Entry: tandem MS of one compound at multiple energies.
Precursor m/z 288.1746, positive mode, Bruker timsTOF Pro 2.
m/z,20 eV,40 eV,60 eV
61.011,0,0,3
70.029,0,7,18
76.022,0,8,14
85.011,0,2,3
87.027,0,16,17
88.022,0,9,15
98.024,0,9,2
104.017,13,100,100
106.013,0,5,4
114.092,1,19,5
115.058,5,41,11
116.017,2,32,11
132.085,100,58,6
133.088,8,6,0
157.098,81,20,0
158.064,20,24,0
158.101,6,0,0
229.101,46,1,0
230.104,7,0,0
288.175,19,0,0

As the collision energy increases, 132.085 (C6H14NS+) gives way to 104.017 (C3H6NOS+) as the dominant ion.
adduct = [M+H]+
fragments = 229.101 C10H17N2O2S+; 158.064 C7H12NOS+; 157.098 C7H13N2O2+; 132.085 C6H14NS+; 116.017 C4H6NOS+; 115.058 C6H11S+; 114.092 C6H12NO+; 104.017 C3H6NOS+
formula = C13H25N3O2S
smiles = CCCNC(=O)CCNC(=O)N1CCSCCC1C
